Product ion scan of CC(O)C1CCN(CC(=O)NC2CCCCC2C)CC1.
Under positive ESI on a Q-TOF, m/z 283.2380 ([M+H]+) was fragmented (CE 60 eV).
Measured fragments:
77.040 (11), 79.056 (31), 81.071 (38), 82.066 (13), 91.055 (6), 93.071 (9), 94.066 (28), 95.074 (21), 95.087 (11), 96.081 (27), 97.066 (38), 98.097 (11), 107.074 (5), 108.082 (21), 109.089 (39), 111.081 (5), 122.097 (13), 124.113 (100), 140.108 (29), 142.124 (75)
Ion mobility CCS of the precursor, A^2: 177.2
